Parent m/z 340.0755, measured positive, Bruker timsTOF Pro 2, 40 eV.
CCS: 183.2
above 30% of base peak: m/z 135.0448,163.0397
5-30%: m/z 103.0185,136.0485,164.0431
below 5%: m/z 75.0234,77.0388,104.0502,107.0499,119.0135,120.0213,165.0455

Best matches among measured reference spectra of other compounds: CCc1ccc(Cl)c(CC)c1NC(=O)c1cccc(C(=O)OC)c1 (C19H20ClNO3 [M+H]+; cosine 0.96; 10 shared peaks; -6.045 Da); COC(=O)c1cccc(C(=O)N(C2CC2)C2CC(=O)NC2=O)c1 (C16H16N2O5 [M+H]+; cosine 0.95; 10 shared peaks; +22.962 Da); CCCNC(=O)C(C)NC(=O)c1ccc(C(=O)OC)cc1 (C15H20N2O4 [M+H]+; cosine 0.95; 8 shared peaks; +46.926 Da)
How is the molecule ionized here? [M+H]+
What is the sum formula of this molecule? C17H13N3O3S
Exercise: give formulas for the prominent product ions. 163.0397 C9H7O3+, 135.0448 C8H7O2+, 107.0499 C7H7O+, 104.0502 C7H6N+, 103.0185 C7H3O+, 77.0388 C6H5+
Precursor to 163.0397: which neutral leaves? C8H7N3S
What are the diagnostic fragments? 77.0388 = phenyl
What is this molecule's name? methyl 3-[(5-phenyl-1,3,4-thiadiazol-2-yl)carbamoyl]benzoate
Structure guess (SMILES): c1ccc(C(=O)OC)cc1C(=O)Nc1nnc(-c2ccccc2)s1
